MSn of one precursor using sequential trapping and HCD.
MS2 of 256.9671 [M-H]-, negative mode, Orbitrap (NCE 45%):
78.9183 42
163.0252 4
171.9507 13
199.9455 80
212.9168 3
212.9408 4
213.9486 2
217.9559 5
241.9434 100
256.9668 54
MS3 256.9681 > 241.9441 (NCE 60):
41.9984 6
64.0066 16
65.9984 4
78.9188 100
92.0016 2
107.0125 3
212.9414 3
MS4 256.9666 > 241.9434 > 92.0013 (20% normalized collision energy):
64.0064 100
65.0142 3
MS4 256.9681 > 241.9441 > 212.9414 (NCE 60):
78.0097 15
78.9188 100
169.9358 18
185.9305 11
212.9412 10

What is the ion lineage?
C7H6BrN4O2- -(CH3)-> C6H3BrN4O2- -(CHO)-> C5H2BrN4O-
What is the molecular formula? C7H7BrN4O2. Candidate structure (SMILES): Cn1c(=O)c2[nH]c(Br)nc2n(C)c1=O. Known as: 8-Bromotheophylline.
